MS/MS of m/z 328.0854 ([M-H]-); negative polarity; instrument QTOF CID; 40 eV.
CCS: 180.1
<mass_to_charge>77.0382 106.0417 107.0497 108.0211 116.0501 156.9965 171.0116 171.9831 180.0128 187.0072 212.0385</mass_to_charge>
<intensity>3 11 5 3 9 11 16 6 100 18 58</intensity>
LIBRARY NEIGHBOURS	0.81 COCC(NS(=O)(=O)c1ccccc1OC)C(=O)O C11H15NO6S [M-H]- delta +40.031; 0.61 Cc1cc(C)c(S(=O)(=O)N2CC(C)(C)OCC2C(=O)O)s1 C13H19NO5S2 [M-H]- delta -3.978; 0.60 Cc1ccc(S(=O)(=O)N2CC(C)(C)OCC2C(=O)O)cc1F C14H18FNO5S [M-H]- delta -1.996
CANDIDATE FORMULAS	C14H20Cl2F3N (+0.6 ppm), C14H19NO6S (-1.9 ppm), C12H16ClF4N3O (+2.7 ppm), C10H15N7O4S (+6.2 ppm), C16H21Cl2NO2 (-6.9 ppm); 60 CHNOPSFCl formulas within 10 ppm
FORMULA	C14H19NO6S
PRECURSOR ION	C14H18NO6S-
FRAGMENTS	212.0385 C9H10NO3S-; 187.0072 C7H7O4S-; 180.0128 C8H6NO2S-
RDBE	6
SMILES	O=S(=O)(c1ccccc1OC)N1CC(C)(C)OCC1C(=O)O
NAME	4-(2-methoxybenzenesulfonyl)-6,6-dimethylmorpholine-3-carboxylic acid
